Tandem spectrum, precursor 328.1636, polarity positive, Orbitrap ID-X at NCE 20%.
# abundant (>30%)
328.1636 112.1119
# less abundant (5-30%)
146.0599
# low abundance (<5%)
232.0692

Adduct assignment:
[M+H]+
Give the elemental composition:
C16H20F3N3O
Candidate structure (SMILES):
O=C(CN1CCCCCC1)NN=Cc1cccc(C(F)(F)F)c1
